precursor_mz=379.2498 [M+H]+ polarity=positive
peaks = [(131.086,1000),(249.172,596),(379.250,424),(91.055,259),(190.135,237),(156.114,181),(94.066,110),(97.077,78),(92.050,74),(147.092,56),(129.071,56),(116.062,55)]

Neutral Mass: 378.2420
Formula: C23H30N4O
Smiles: CN(C(=O)CN1CCN(Cc2cccnc2)CC1)C1CCCc2ccccc21
Instrument: Bruker timsTOF Pro 2
Collision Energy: 20/40/60 eV combined
Ccs: 197.7
